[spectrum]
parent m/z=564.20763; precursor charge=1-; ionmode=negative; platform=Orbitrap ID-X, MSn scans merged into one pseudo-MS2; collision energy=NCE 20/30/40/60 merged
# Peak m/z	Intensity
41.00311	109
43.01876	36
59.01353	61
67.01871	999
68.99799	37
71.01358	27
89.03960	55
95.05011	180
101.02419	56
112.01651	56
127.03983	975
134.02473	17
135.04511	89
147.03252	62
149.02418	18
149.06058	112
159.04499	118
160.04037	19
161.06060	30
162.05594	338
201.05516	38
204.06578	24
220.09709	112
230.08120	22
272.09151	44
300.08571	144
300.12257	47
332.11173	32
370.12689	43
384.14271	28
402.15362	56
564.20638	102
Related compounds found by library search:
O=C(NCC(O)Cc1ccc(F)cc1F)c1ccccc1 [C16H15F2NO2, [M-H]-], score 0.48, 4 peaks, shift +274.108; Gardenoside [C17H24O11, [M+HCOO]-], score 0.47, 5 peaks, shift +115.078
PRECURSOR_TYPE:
[M-H]-
Formulas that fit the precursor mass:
C19H38F2N5O8PS (+0.4 ppm), C26H36ClF4N3O2S (-0.7 ppm), C27H35NO12 (-1.8 ppm), C21H34Cl2F5N7O (+4.8 ppm); 234 CHNOPSFCl formulas within 5 ppm
Molecular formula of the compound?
C27H35NO12
Hallmark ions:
59.01353 = acetate or sugar cross-ring ion
Connectivity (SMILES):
C=CC1C(OC2OC(CO)C(O)C(O)C2O)OC=C(C(=O)OC)C1CC1c2cc(O)c(O)cc2CCN1C(C)=O
Which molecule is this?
Ipecoside
Literature-reported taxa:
Carapichea ipecacuanha, Psychotria borucana
